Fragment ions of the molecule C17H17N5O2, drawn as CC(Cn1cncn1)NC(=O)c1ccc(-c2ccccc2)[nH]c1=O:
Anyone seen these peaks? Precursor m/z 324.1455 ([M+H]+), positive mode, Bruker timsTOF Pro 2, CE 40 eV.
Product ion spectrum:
#mz,Abundance [%],Annotation
179.061,6,C12H7N2+
197.071,100,C12H9N2O+
198.056,20,C12H8NO2+
255.113,6,C15H15N2O2+
